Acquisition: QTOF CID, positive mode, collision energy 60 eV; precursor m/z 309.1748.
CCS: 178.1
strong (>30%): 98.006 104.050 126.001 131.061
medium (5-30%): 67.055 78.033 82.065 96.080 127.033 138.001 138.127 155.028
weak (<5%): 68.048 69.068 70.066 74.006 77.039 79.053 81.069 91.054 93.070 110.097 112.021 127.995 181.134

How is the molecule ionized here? [M+H]+. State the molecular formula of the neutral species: C15H24N4OS. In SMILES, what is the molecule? CC1CC2(CCNCC2)CN1C(=O)c1csc(CCN)n1.
